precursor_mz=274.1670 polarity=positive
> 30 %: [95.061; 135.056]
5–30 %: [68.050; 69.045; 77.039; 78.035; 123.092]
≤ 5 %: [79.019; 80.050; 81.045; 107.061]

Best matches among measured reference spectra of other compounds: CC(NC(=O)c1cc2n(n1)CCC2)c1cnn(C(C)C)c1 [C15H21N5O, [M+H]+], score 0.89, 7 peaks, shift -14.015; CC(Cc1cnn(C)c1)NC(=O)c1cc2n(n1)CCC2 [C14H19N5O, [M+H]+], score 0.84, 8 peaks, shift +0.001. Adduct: [M+H]+. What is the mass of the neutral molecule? 273.1590. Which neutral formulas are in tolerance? C11H20FN5O2 (-1.4 ppm), C14H19N5O (+2.8 ppm), C12H24N3O2P (-3.3 ppm), C13H24ClN3O (-3.9 ppm), C9H19F4N5 (+7.6 ppm); 10 CHNOPSFCl formulas within 10 ppm. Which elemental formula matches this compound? C14H19N5O. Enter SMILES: CCn1cc(C(C)NC(=O)c2cc3n(n2)CCC3)cn1. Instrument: Bruker timsTOF Pro 2. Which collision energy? 60 eV. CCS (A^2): 174.2.
